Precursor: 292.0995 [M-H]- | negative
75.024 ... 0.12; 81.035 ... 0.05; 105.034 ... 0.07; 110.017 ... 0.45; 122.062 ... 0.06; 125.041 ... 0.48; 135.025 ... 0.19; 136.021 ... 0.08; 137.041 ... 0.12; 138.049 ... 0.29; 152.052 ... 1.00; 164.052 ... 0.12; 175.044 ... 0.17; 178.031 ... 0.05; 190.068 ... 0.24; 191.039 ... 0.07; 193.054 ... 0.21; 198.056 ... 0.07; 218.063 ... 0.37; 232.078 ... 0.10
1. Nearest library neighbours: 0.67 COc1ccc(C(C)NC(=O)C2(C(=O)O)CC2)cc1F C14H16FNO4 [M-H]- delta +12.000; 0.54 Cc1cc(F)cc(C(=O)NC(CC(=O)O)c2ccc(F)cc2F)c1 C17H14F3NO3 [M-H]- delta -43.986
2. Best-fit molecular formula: C15H16FNO4
3. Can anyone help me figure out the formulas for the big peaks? 152.052 C8H7FNO-, 125.041 C7H6FO-, 110.017 C6H3FO-
4. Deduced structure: COc1ccc(C(C)NCc2ccc(C(=O)O)o2)cc1F
5. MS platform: Bruker timsTOF Pro 2
6. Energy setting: 40 eV
7. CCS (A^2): 168.1
